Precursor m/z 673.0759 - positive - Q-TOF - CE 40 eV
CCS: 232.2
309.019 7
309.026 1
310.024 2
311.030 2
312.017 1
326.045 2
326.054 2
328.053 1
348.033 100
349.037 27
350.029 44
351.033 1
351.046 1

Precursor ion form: [2M+Na]+. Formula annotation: C14H10ClF2N3O2.
